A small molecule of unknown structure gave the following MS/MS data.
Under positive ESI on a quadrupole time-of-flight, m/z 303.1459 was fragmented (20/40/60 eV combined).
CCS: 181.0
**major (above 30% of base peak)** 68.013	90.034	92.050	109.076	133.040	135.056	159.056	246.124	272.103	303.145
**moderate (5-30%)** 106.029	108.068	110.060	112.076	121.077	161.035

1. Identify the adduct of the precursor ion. [M+H]+
2. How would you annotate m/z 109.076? C6H9N2+
3. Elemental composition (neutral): C15H18N4O3
4. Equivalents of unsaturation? 9
5. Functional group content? amide, urea, benzene ring
6. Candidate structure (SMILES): CNC(=O)Nc1cccc(NC(=O)c2cc(C(C)C)no2)c1
